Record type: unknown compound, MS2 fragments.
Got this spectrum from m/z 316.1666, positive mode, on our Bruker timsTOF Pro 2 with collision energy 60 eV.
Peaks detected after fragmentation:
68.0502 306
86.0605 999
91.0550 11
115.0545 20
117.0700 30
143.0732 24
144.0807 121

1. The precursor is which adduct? [M+H]+
2. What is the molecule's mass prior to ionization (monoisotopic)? 315.1583
3. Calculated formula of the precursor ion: C17H22N3O3+
4. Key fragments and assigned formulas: 144.0807 C10H10N+, 86.0605 C4H8NO+, 68.0502 C4H6N+
5. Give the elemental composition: C17H21N3O3
6. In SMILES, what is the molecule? CC(=O)N1CC(O)CC1C(=O)NCCc1cccc2[nH]ccc12
